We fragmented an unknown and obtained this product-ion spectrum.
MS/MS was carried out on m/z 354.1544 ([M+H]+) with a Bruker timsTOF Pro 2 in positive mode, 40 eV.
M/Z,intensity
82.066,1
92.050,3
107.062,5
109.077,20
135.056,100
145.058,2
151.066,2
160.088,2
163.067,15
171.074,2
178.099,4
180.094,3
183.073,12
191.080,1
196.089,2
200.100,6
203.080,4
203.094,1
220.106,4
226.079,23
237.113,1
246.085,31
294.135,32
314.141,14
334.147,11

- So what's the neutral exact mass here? 353.1463
- What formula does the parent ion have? C16H19F3N5O+
- Propose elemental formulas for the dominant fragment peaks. 294.135 C16H16N5O+, 246.085 C10H11F3N3O+, 135.056 C7H7N2O+
- Looking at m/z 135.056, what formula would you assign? C7H7N2O+
- Going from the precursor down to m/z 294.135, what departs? F3H3
- Candidate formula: C16H18F3N5O
- What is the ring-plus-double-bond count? 9
- Please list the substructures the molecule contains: urea, pyridine, imidazole, trifluoromethyl
- Which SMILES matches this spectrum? Cc1ccncc1NC(=O)NCC1CCc2nc(C(F)(F)F)cn2C1
